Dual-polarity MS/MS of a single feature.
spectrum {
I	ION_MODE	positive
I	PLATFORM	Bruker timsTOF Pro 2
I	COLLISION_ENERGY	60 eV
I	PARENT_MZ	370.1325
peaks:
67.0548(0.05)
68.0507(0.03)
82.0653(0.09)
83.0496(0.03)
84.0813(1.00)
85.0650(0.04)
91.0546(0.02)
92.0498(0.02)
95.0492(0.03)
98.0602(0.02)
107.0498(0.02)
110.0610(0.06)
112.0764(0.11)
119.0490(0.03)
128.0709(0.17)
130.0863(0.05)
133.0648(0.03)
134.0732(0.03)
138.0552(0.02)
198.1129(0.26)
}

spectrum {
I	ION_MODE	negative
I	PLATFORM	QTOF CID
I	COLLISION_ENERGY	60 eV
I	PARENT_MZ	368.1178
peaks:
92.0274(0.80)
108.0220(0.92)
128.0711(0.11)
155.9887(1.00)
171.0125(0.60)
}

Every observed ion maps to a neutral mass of 369.1252 from 370.1325 as [M+H]+; 369.1251 from 368.1178 as [M-H]-.
1. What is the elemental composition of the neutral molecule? C17H23NO6S
2. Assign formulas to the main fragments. from the [M-H]- precursor, 171.0125 C7H7O3S-, 155.9887 C6H4O3S-, 128.0711 C6H10NO2-, 108.0220 C6H4O2-, 92.0274 C6H4O-
3. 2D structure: O=C(CCCOc1ccc(S(C)(=O)=O)cc1)N1CCC(C)(C(=O)O)C1
